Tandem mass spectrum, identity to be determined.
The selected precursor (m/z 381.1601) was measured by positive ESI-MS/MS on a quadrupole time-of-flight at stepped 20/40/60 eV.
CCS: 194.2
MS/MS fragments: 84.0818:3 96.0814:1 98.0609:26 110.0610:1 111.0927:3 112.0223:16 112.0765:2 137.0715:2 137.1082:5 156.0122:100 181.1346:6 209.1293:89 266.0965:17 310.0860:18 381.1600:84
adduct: [M+H]+
precursor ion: C17H25N4O4S+
diagnostic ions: 84.0818 = tetrahydropyridinium (piperidine type)
formula: C17H24N4O4S
smiles: CC(NC(=O)C1CCCN(C(=O)N2CCCC2)C1)c1ncc(C(=O)O)s1
